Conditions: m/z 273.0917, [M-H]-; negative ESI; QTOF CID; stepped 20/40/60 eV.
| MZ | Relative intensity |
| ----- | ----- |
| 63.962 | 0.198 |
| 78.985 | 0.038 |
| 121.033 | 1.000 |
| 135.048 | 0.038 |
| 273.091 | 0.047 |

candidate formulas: C11H18N2O4S (+0.9 ppm), C10H16FN4O2P (-1.9 ppm), C15H10N6 (+8.3 ppm); 38 CHNOPSFCl formulas within 10 ppm
formula: C11H18N2O4S
smiles: CC(C)(C)S(=O)(=O)CCNC(=O)c1cc(C)no1
